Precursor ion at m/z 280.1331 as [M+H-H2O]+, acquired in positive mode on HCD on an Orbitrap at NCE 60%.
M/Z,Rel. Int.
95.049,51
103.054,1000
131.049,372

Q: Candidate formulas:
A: C18H19NO3 (-0.4 ppm), C13H20ClN5O (+2.5 ppm), C15H20FNO4 (-4.2 ppm); 16 CHNOPSFCl formulas within 5 ppm
Q: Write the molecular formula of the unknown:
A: C18H19NO3
Q: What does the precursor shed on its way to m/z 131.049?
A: C9H11NO
Q: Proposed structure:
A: COc1ccc(C(O)CNC(=O)C=Cc2ccccc2)cc1
Q: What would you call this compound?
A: (-)-aegeline
